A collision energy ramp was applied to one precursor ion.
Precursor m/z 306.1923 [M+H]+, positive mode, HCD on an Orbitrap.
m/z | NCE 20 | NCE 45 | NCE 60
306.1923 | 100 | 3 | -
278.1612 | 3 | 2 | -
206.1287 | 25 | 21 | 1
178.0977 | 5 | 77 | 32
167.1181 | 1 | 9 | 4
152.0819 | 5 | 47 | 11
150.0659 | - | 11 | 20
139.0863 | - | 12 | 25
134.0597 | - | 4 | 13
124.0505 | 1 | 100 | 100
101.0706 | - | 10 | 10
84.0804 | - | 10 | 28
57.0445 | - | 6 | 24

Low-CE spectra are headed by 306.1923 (C15H24N5O2+); high-CE spectra are headed by 124.0505 (C5H6N3O+).
1. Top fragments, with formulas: 206.1287 C11H16N3O+; 178.0977 C9H12N3O+; 152.0819 C7H10N3O+; 150.0659 C7H8N3O+; 139.0863 C7H11N2O+; 134.0597 C8H8NO+; 124.0505 C5H6N3O+; 84.0804 C5H10N+
2. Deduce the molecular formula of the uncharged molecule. C15H23N5O2
3. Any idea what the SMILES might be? CCOc1cc(N2CCC(N3CCCNC3=O)CC2)ncn1
